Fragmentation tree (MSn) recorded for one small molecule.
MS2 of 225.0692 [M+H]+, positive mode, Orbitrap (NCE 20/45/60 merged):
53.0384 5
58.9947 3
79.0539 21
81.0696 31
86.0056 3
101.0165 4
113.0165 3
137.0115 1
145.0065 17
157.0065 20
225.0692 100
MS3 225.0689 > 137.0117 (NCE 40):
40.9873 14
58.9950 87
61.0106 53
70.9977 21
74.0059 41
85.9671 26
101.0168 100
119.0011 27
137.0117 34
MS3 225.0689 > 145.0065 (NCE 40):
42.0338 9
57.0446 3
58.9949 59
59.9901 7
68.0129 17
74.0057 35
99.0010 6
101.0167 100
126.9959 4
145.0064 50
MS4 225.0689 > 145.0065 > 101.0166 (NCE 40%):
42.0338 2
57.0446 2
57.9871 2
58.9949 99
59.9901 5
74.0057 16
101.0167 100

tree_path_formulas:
C10H13N2O2S+ -(C6H8)-> C4H5N2O2S+ -(CO2)-> C3H5N2S+
Formula	C10H12N2O2S
Smiles	O=C(O)c1cnc(N2CC3CCC2C3)s1
